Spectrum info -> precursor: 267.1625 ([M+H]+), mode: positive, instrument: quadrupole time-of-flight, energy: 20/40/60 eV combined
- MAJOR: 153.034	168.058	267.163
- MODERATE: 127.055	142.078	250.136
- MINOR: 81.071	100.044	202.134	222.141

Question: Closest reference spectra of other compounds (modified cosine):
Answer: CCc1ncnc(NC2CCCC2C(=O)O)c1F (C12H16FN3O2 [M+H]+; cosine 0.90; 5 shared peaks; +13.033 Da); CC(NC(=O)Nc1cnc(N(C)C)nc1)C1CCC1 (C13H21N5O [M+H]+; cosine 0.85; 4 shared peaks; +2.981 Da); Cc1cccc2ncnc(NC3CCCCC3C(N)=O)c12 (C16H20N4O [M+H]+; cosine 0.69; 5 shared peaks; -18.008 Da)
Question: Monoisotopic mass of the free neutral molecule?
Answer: 266.1543
Question: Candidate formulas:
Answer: C12H24ClFN2O (-3.4 ppm), C13H19FN4O (+3.5 ppm), C13H22N4S (-4.9 ppm), C13H27FS2 (+5.3 ppm); 12 CHNOPSFCl formulas within 10 ppm
Question: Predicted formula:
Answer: C13H19FN4O
Question: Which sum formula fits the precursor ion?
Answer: C13H20FN4O+
Question: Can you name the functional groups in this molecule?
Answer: amide, pyrimidine, aryl fluoride
Question: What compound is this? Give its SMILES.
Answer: CCc1ncnc(NC2CCCCC2C(N)=O)c1F
